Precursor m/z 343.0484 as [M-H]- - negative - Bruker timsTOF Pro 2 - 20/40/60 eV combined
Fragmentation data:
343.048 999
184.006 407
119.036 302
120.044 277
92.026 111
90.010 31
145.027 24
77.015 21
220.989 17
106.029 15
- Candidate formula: C13H11F3N4O2S
- Putative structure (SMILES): Cn1cc(C#N)c(NS(=O)(=O)Cc2ccccc2C(F)(F)F)n1
- What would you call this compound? N-(4-cyano-1-methyl-1H-pyrazol-3-yl)-1-[2-(trifluoromethyl)phenyl]methanesulfonamide
